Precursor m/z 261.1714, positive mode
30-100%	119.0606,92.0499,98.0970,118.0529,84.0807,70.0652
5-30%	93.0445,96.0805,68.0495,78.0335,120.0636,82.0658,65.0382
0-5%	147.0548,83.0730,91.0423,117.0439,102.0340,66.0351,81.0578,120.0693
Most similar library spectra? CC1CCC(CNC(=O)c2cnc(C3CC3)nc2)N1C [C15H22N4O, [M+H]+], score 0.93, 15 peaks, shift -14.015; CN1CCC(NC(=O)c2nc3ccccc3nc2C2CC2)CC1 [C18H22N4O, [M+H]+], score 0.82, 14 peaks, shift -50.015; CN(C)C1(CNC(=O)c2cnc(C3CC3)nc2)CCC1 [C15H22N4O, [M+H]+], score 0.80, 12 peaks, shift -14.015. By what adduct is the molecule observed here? [M+H]+. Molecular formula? C14H20N4O. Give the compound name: 2-cyclopropyl-N-[(1-methylpyrrolidin-2-yl)methyl]pyrimidine-5-carboxamide. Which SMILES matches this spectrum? CN1CCCC1CNC(=O)c1cnc(C2CC2)nc1. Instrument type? Bruker timsTOF Pro 2. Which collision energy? 60 eV. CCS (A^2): 167.5.
